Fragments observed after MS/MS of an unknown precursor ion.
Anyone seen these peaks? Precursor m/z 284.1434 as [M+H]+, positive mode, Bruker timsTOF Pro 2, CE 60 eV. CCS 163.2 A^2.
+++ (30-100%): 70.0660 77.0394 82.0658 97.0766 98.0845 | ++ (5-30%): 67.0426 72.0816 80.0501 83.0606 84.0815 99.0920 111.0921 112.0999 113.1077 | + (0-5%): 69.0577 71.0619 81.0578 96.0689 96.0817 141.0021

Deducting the [M+H]+ adduct from the precursor gives 284.1434 - 1.0073 = 283.1361 Da.
Of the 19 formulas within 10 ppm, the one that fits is C13H21N3O2S (+2.4 ppm, RDBE 5).
Can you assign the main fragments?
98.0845 C5H10N2+, loss of C8H12NO2S
97.0766 C5H9N2+, loss of C8H13NO2S
82.0658 C5H8N+, loss of C8H14N2O2S
77.0394 C6H5+, loss of C7H17N3O2S; phenyl
70.0660 C4H8N+, loss of C9H14N2O2S
Pieces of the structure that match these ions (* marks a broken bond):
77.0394 *c1ccccc1
70.0660 *CCN(C)C*
Assigned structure CN1CCN(C)C(CNS(=O)(=O)c2ccccc2)C1; molecular formula C13H21N3O2S.
